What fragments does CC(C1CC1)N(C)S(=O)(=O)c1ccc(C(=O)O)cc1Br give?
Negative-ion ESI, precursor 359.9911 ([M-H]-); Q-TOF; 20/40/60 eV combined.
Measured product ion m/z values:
intense [over 30%]: 78.918; 154.952; 218.910; 219.916; 247.930; 247.935; 247.940; 359.988
faint [up to 5%]: 280.918
Collision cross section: 244.0
